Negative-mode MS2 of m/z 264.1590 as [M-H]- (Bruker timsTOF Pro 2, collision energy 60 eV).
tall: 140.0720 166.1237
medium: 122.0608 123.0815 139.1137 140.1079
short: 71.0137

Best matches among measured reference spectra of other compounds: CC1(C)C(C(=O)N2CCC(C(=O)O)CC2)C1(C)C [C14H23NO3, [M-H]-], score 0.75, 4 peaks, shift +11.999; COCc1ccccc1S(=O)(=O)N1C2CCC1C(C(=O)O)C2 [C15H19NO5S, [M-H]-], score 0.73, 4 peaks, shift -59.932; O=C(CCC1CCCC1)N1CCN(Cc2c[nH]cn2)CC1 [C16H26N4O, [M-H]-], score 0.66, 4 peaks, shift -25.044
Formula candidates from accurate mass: C8H20FN7O2 (+0.1 ppm), C10H24ClN5O (-2.5 ppm), C15H23NO3 (-5.7 ppm), C16H21F2N (+7.8 ppm), C10H23N3O5 (+9.4 ppm); 11 CHNOPSFCl formulas within 10 ppm
Chemical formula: C15H23NO3
Major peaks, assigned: 166.1237 C10H16NO-; 140.1079 C8H14NO-; 140.0720 C7H10NO2-; 123.0815 C8H11O-; 122.0608 C7H8NO-
What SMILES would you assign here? O=C(O)C1CC2CCC1N2C(=O)C1CCCCCC1
